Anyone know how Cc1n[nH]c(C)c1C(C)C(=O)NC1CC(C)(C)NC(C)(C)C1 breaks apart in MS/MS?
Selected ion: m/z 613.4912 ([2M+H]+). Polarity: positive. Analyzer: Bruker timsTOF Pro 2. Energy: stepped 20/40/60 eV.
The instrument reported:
m/z | int [%] | assignment
84.081 | 5.0 | C5H10N+
123.118 | 5.3 | C9H15+
168.114 | 16.5 | C8H14N3O+
234.160 | 10.4 | C13H20N3O+
307.250 | 100.0 | C17H31N4O+
Ion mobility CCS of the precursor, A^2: 256.0
